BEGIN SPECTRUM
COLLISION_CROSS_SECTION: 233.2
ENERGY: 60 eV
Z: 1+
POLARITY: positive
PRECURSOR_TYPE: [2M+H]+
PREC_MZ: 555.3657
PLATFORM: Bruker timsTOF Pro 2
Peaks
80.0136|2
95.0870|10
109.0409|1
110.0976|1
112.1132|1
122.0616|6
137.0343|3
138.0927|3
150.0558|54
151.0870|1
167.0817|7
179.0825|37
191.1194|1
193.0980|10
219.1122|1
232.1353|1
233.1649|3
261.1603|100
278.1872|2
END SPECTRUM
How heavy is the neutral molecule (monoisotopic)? 277.1790
Which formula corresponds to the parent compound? C15H23N3O2
Proposed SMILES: NC(C)C1CCN(C(=O)c2onc3c2CCCC3)CC1
